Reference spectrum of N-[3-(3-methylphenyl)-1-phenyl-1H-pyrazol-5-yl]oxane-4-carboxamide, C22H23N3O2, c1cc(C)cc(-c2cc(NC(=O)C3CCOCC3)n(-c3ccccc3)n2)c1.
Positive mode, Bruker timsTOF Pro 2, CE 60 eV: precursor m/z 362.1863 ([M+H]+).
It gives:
77.039/17 [C6H5+] 91.055/26 [C7H7+] 93.058/16 [C6H7N+] 106.066/100 116.050/21 118.066/47 119.061/32 130.066/15 132.069/19 133.077/33 134.073/14 208.102/16 209.108/32 218.085/16 [C15H10N2+] 233.107/16 [C16H13N2+] 250.135/56 [C16H16N3+]
Ion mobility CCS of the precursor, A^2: 196.2
